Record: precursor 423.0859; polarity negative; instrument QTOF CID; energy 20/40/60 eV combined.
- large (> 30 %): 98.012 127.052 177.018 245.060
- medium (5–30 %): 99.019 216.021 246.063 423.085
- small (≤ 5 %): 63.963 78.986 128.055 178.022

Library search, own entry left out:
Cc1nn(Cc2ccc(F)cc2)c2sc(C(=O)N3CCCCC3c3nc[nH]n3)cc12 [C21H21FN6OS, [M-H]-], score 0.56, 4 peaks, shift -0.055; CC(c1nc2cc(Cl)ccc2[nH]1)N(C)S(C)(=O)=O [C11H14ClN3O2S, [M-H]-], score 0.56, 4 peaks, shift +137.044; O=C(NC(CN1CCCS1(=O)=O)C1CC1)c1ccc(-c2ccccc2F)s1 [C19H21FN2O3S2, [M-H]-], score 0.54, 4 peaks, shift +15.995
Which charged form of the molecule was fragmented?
[M-H]-
Possible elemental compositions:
C19H21FN2O4S2 (+1.2 ppm), C13H22FN6O3PS2 (+3.6 ppm), C13H23F3N2O6S2 (-4.2 ppm); 276 CHNOPSFCl formulas within 10 ppm
Proposed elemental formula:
C19H21FN2O4S2
Major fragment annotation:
245.060 C9H13N2O4S-; 216.021 C7H8N2O4S-; 177.018 C10H6FS-; 127.052 C5H7N2O2-; 78.986 CH3O2S-
Annotation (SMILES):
c1cc(F)ccc1-c1ccc(C(=O)N(CC)CC(=O)NC2CCS(=O)(=O)C2)s1
